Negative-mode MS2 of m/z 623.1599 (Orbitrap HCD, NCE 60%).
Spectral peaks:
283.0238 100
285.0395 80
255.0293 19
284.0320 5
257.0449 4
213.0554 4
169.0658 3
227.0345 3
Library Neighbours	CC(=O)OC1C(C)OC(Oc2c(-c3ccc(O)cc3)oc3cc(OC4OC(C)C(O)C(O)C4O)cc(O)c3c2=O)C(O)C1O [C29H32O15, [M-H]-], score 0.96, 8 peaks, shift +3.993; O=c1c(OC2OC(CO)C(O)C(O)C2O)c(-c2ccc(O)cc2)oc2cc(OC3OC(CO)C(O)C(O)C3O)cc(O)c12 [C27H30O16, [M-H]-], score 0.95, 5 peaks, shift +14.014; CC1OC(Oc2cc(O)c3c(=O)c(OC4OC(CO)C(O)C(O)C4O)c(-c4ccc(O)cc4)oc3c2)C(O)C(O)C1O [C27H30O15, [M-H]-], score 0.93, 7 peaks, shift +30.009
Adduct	[M+HCOO]-
Neutral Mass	578.1636
Candidate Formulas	C31H28ClFN2O6 (-0.5 ppm), C34H27ClN2O5 (+1.5 ppm), C27H30O14 (-3.2 ppm), C14H28F6N10O4S2 (-4.1 ppm); 402 CHNOPSFCl formulas within 5 ppm
Formula	C27H30O14
Class	Flavonoid glycosides
Np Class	Shikimates and Phenylpropanoids; Flavonoids
Smiles	CC1OC(Oc2cc(O)c3c(=O)c(OC4OC(C)C(O)C(O)C4O)c(-c4ccc(O)cc4)oc3c2)C(O)C(O)C1O
Name	Kaempferitrin
